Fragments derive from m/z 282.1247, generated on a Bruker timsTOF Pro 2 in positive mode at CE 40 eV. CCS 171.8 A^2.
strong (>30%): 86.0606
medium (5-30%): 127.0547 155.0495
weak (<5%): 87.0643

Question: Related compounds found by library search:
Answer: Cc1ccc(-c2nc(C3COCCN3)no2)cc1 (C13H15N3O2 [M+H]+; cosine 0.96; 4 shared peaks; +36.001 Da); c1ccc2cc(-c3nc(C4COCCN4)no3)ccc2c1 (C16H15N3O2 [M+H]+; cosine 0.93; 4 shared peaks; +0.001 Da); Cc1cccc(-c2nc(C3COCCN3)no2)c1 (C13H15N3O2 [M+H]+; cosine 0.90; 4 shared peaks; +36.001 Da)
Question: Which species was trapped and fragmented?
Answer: [M+H]+
Question: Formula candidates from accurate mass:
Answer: C11H18F3N3S (+0.3 ppm), C16H15N3O2 (+3.5 ppm), C8H16F5N3O2 (+4.1 ppm), C13H19ClF3N (+5.7 ppm), C11H16ClN7 (+6.6 ppm); 21 CHNOPSFCl formulas within 10 ppm
Question: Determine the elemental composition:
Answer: C16H15N3O2
Question: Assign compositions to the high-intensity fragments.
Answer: 127.0547 C10H7+; 86.0606 C4H8NO+
Question: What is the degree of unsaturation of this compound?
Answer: 11
Question: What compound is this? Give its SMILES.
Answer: c1ccc2c(-c3nc(C4COCCN4)no3)cccc2c1
